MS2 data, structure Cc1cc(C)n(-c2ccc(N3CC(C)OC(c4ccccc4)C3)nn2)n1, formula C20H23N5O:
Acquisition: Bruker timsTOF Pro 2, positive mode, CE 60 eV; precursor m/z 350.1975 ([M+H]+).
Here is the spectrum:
(91.0544, 100) (128.0625, 67) (134.0715, 59) (214.1091, 52) (103.0546, 43) (95.0608, 41) (97.0765, 39) (115.0547, 33) (77.0387, 31) (118.0655, 29) (160.0893, 28) (146.0709, 28) (172.0778, 27) (173.0826, 25) (117.0575, 25) (161.0837, 25) (131.0611, 25) (145.0752, 25) (79.0293, 22)
Ion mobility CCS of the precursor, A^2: 193.1
